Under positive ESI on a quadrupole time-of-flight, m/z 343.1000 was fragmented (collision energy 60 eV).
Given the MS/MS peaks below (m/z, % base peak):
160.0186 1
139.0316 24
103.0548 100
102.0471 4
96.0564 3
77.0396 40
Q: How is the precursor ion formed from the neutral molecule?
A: [M+H]+
Q: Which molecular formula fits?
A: C14H19ClN4O2S
Q: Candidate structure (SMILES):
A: CC(c1ccccc1Cl)n1cc(CCS(=O)(=O)N(C)C)nn1
Q: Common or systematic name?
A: 2-{1-[(1R)-1-(2-chlorophenyl)ethyl]-1H-1,2,3-triazol-4-yl}-N,N-dimethylethane-1-sulfonamide
